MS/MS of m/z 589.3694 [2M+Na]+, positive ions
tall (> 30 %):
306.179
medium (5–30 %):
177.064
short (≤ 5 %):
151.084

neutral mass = 283.1896
formula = C14H25N3O3
precursor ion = C28H50N6NaO6+
fragments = 306.179 C14H25N3NaO3+, 177.064 C7H10N2NaO2+
rdbe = 4
smiles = COC1CCC(NC(=O)NC2CCCN(C)C2=O)CC1
instrument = Bruker timsTOF Pro 2
collision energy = stepped 20/40/60 eV
ccs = 251.9
